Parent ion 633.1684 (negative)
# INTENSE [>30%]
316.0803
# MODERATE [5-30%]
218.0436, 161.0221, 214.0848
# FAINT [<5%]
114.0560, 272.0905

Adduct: [2M-H]-. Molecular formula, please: C14H14F3NO4. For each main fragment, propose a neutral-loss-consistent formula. 316.0803 C14H13F3NO4-, 218.0436 C9H7F3NO2-, 214.0848 C11H11F3N-, 161.0221 C7H4F3O-. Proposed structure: O=C(O)C1CCN(C(=O)COc2cccc(C(F)(F)F)c2)C1. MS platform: Bruker timsTOF Pro 2. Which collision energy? 40 eV. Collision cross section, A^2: 234.2.
